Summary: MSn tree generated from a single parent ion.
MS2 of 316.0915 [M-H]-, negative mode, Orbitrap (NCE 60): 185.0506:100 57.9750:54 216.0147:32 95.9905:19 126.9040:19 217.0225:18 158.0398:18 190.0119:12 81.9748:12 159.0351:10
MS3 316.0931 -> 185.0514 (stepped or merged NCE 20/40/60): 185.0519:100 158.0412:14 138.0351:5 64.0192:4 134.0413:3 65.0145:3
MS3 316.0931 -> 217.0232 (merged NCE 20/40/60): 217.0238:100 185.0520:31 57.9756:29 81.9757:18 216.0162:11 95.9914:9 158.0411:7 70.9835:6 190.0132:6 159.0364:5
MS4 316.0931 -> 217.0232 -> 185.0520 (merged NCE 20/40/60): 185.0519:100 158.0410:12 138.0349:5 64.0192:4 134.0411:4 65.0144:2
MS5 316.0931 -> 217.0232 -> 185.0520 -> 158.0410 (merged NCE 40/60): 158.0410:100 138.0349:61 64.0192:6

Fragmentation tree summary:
C16H15FN3OS- -(C5H9NO)-> C11H6FN2S- -(S)-> C11H6FN2- -(CHN)-> C10H5FN-
FORMULA: C16H16FN3OS
SMILES: CC(C)(C)NC(=O)c1csc2nc(-c3ccc(F)cc3)cn12
